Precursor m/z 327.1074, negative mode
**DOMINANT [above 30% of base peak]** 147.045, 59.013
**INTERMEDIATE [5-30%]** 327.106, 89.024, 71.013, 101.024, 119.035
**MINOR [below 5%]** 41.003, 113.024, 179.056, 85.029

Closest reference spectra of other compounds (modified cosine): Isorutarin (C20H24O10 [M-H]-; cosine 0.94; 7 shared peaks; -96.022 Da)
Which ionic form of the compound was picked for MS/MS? [M-H]-
Deduce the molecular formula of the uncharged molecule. C15H20O8
Assign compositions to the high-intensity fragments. 147.045 C9H7O2-, 89.024 C3H5O3-, 59.013 C2H3O2-
What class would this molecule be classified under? Fatty acyl glycosides
Identify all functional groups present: ketone; phenol; alcohol; glycoside; benzene ring
Compound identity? 1-(4-hydroxyphenyl)-3-[(2R,3R,4S,5S,6R)-3,4,5-trihydroxy-6-(hydroxymethyl)oxan-2-yl]oxypropan-1-one
In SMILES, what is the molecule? O=C(CCOC1OC(CO)C(O)C(O)C1O)c1ccc(O)cc1
Which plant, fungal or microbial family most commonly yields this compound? Pinaceae
Instrument: Orbitrap ID-X
CE: stepped or merged NCE 15/20/60
